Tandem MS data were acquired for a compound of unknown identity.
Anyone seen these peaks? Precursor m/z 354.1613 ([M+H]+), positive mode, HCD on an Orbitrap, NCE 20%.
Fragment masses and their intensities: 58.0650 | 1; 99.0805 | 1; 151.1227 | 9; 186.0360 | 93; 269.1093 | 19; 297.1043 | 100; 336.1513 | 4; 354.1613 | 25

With [M+H]+ as the ion type, we get M = 354.1613 - 1.0073 = 353.1540.
We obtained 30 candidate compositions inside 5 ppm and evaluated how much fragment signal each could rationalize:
C10H18F3N9O2 +1.3 ppm, 100%
C11H23N5O8 -1.8 ppm, 100%
C17H21F2N3O3 -3.0 ppm, 100%
C12H27N5O3S2 -4.3 ppm, 100%
Fragment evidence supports C17H21F2N3O3 and C11H23N5O8 equally; accepted formula C17H21F2N3O3 at -3.0 ppm with RDBE 8.
Interpretation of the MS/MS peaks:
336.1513 C17H20F2N3O2+, loss of water (H2O)
297.1043 C14H15F2N2O3+, loss of C3H7N
269.1093 C13H15F2N2O2+, loss of C4H7NO
186.0360 C8H6F2NO2+, loss of C9H16N2O
151.1227 C9H15N2+, loss of C8H7F2NO3
Annotated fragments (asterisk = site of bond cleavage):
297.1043 *C(=O)C1CCCN(C(=O)c2cccnc2OCC(F)F)C1
269.1093 *C1CCCN(C(=O)c2cccnc2OCC(F)F)C1
186.0360 *C(=O)c1cccnc1OCC(F)F
Formula C17H21F2N3O3 - structure O=C(NC1CC1)C1CCCN(C(=O)c2cccnc2OCC(F)F)C1.
